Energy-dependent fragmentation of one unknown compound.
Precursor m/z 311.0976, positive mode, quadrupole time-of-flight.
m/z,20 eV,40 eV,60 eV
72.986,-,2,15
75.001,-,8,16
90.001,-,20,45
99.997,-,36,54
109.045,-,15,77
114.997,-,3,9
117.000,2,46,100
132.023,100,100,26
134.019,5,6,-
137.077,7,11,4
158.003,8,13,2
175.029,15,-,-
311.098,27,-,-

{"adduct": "[M+H]+", "fragments": "158.003 C4H4N3O2S+, 137.077 C9H10F+, 132.023 C3H6N3OS+, 109.045 C7H6F+, 99.997 C2H2N3S+, 75.001 CH3N2S+, 72.986 CHN2S+", "formula": "C13H15FN4O2S", "smiles": "COc1nnc(NC(=O)NC(C)(C)c2cccc(F)c2)s1", "name": "1-[2-(3-fluorophenyl)propan-2-yl]-3-(5-methoxy-1,3,4-thiadiazol-2-yl)urea"}
